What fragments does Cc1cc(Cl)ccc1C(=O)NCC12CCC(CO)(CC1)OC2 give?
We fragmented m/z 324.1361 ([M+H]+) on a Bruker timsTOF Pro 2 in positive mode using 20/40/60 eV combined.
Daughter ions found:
dominant, over 30% | 153.0108	125.0157
intermediate, 5 to 30% | 324.1360	119.0859	107.0858	91.0544	89.0387	288.1152	79.0541	306.1263
Ion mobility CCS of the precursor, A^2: 181.7
